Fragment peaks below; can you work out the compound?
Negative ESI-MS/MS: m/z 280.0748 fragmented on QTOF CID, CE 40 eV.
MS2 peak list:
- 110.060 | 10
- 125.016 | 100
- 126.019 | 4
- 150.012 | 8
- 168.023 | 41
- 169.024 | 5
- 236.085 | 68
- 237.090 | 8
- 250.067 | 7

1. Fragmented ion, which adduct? [M-H]-
2. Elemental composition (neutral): C14H16ClNO3
3. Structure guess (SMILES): Cc1ccc(C(=O)N2CCC(C)(C(=O)O)C2)cc1Cl
